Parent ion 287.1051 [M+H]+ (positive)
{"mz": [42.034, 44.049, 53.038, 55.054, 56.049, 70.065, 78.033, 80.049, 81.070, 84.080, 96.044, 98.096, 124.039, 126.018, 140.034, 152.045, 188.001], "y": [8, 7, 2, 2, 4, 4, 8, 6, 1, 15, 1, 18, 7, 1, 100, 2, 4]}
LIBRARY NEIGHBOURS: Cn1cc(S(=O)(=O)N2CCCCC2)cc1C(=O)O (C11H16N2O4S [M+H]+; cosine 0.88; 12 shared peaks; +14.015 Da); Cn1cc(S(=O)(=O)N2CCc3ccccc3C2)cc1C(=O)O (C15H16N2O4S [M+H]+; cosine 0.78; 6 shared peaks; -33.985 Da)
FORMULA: C12H18N2O4S
DIAGNOSTIC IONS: 84.080 = tetrahydropyridinium (piperidine type)
SMILES: CC1CCCN(S(=O)(=O)c2cc(C(=O)O)n(C)c2)C1
NAME: 1-METHYL-4-[(3-METHYLPIPERIDIN-1-YL)SULFONYL]-1H-PYRROLE-2-CARBOXYLIC ACID
INSTRUMENT: Orbitrap ID-X
COLLISION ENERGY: 60% (normalized)
